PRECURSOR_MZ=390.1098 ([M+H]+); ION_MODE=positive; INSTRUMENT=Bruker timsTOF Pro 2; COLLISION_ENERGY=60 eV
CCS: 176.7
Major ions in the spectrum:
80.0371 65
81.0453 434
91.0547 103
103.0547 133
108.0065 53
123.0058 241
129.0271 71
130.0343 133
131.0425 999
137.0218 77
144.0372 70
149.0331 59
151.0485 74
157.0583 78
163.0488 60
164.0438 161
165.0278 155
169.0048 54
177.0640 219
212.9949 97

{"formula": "C16H18F3N3O3S", "smiles": "CC1CN(S(=O)(=O)c2cc(C(F)(F)F)nn2C)C(c2ccccc2)CO1"}
